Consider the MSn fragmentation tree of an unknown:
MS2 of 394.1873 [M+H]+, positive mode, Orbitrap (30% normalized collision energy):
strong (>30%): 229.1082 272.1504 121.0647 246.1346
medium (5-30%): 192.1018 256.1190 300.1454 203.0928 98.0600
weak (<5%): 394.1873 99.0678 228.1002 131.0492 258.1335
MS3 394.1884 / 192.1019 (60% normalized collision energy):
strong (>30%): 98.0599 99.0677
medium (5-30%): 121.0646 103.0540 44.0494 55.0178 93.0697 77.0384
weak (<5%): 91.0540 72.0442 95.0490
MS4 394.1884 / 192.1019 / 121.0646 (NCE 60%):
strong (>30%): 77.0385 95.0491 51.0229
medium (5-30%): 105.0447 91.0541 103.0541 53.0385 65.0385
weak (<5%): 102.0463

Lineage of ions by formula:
C21H24N5O3+, minus C10H10N4O gives C11H14NO2+, minus C3H5NO gives C8H9O+
formula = C21H23N5O3
smiles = N(CCn1nc(-c2cccnc2)n(C2CC2)c1=O)C(=O)C(C)Oc1ccccc1
